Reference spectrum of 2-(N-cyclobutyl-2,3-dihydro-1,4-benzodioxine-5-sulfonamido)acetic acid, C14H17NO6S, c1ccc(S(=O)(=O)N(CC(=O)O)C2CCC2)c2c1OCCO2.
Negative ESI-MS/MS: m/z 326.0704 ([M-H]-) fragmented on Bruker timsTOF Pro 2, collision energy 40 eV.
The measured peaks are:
Ion m/z;INTENSITY;Ion
135.0452;100;C8H7O2-
199.0075;11;C8H7O4S-
240.0334;5;C10H10NO4S-
91.0193;3;C6H3O-
92.0266;3;C6H4O-
268.0642;2;C12H14NO4S-
109.0292;2;C6H5O2-
Ion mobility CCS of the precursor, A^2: 166.1
